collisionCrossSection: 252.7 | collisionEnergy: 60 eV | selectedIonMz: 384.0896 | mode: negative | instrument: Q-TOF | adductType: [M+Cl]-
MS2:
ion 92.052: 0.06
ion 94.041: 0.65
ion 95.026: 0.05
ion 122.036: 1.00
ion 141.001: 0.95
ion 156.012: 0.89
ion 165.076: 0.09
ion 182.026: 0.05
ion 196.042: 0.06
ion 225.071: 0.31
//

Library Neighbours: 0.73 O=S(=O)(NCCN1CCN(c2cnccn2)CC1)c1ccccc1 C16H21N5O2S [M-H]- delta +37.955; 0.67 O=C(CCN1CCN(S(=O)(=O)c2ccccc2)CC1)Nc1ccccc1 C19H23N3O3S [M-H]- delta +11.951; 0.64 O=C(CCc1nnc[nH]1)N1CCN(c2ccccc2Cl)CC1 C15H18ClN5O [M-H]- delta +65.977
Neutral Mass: 349.1209
Candidate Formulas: C15H19N5O3S (-1.9 ppm), C13H26Cl2FNO4 (-6.0 ppm), C10H19N7O5S (+9.6 ppm), C10H25FN3O5PS (-9.9 ppm); 81 CHNOPSFCl formulas within 10 ppm
Formula: C15H19N5O3S
Smiles: O=C(CCc1nnc[nH]1)N1CCN(S(=O)(=O)c2ccccc2)CC1
